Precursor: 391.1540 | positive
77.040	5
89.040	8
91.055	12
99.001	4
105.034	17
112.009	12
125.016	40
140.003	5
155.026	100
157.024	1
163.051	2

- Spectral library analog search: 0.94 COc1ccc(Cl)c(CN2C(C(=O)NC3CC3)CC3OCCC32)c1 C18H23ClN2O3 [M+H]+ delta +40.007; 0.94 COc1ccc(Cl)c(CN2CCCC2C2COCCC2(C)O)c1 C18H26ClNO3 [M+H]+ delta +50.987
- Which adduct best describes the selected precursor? [M+H]+
- Mass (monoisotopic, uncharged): 390.1459
- Assigned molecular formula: C19H23ClN4O3
- Structure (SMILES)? COc1cc(CN2CCC3(CC2)Cn2nc(C(N)=O)cc2CO3)ccc1Cl
- Which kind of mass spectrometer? Bruker timsTOF Pro 2
- Which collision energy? 60 eV
- Collision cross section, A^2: 204.4
